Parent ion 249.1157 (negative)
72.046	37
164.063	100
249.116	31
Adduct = [M-H]-
Formula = C12H15FN4O
Rdbe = 7
Smiles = CNC(=O)CCNc1nc2ccc(F)cc2n1C
Instrument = Orbitrap ID-X
Collision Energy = NCE 20%
